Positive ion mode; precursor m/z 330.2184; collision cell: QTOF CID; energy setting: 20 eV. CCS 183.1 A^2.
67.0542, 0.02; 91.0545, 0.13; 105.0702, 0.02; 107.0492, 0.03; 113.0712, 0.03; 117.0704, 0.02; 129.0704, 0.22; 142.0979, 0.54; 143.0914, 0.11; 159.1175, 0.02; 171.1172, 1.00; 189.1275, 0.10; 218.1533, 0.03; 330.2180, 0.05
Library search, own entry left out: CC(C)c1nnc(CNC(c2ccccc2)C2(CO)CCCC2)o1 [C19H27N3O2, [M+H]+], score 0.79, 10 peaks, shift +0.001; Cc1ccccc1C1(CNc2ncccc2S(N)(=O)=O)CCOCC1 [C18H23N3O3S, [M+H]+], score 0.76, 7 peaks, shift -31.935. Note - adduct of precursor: [M+H]+. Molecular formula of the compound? C19H27N3O2. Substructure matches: alcohol, secondary amine, benzene ring. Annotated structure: OCC1(C(NCc2nc(C(C)C)no2)c2ccccc2)CCCC1. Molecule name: {1-[phenyl({[3-(propan-2-yl)-1,2,4-oxadiazol-5-yl]methyl}amino)methyl]cyclopentyl}methanol.
